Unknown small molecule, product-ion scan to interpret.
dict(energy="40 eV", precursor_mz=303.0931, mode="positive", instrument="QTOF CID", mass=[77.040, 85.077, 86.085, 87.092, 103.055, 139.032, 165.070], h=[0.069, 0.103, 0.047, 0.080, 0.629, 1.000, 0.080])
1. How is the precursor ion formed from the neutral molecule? [M+H]+
2. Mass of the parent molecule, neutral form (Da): 302.0856
3. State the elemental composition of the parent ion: C13H20ClN2O2S+
4. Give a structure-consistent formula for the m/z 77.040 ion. C6H5+
5. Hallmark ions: 77.040 = phenyl
6. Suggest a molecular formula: C13H19ClN2O2S
7. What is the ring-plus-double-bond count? 5
8. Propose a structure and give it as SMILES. CC(c1cccc(Cl)c1)N1CCN(S(C)(=O)=O)CC1
